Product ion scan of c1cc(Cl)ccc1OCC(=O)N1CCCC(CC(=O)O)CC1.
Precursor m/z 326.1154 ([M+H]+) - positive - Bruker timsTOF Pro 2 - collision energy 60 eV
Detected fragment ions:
# +++ over 30%
77.0390 [C6H5+] 82.0655 [C5H8N+] 96.0814 [C6H10N+] 98.0962 [C6H12N+] 111.0002 [C6H4Cl+] 111.0804 [C7H11O+] 142.0864 [C7H12NO2+] 156.1023 [C8H14NO2+]
# ++ 5 to 30%
95.0852 [C7H11+] 112.0762 [C6H10NO+] 112.1122 [C7H14N+] 124.0764 [C7H10NO+]
Ion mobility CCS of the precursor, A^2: 178.1
